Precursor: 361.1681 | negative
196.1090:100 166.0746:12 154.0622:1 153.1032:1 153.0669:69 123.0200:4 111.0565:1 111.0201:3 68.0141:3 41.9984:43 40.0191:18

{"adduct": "[M-H]-", "formula": "C18H23FN4O3", "fragments": "196.1090 C9H14N3O2-, 166.0746 C8H10N2O2-, 153.0669 C7H9N2O2-, 41.9984 CNO-, 40.0191 C2H2N-", "smiles": "CCc1ccc(NC(=O)N2CCC3(C2)NC(=O)N(C(C)C)C3=O)cc1F", "instrument": "Orbitrap ID-X, MSn scans merged into one pseudo-MS2", "collision_energy": "merged NCE 15/20/40/60"}
